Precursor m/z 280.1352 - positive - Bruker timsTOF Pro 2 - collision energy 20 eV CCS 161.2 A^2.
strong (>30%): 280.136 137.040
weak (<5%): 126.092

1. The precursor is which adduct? [M+H]+
2. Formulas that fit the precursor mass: C15H18FNO3 (+3.1 ppm), C13H20F3NS (+3.8 ppm), C15H21NO2S (-4.9 ppm); 18 CHNOPSFCl formulas within 10 ppm
3. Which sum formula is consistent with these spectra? C15H18FNO3
4. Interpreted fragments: 137.040 C8H6FO+; 126.092 C7H12NO+
5. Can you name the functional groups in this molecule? carboxylic acid; amide; benzene ring; piperidine; aryl fluoride
6. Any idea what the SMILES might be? OC(=O)C1CCN(C(=O)c2cccc(F)c2C)CC1C
7. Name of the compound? rac-(3R,4R)-1-(3-fluoro-2-methylbenzoyl)-3-methylpiperidine-4-carboxylic acid
